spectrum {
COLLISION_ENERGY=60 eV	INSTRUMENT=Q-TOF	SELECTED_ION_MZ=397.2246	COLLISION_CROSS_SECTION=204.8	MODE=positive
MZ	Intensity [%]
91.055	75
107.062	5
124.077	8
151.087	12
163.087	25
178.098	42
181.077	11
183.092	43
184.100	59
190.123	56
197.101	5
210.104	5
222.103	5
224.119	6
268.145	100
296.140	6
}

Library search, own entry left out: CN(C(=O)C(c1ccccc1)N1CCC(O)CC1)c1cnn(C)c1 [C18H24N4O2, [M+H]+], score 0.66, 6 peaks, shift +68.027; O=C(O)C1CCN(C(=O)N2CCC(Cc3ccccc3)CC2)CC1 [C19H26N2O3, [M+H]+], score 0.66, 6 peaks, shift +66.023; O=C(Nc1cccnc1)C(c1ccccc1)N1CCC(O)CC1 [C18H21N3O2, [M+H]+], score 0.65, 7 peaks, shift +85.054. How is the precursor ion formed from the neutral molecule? [M+H]+. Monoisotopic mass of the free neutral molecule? 396.2161. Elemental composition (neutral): C22H28N4O3. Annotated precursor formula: C22H29N4O3+. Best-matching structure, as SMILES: O=C(Nc1ccc(N2CCOCC2)cn1)C(c1ccccc1)N1CCC(O)CC1.
